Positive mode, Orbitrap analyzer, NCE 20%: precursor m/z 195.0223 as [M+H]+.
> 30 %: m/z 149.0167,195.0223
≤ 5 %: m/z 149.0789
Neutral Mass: 194.0150
Formula: C8H6N2O2S
Fragments: 149.0167 C7H5N2S+
Smiles: c12ncnc(C(=O)O)c1scc2C
Name: 7-methylthieno[3,2-d]pyrimidine-4-carboxylic acid
